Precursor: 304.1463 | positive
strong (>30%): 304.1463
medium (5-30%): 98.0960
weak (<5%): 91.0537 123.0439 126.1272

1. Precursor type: [M+H]+
2. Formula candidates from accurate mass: C18H22ClNO (+0.1 ppm), C8H20ClF2N7O (+1.4 ppm), C16H18FN3O2 (+2.4 ppm); 14 CHNOPSFCl formulas within 5 ppm
3. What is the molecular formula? C18H22ClNO
4. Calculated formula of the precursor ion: C18H23ClNO+
5. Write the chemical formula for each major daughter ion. 98.0960 C6H12N+
6. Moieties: tertiary amine, benzene ring, piperidine, aryl chloride
7. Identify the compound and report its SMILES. Clc1ccc(OCCCN2CCCCC2)c2ccccc12
8. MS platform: Orbitrap ID-X
9. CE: 20% (normalized)
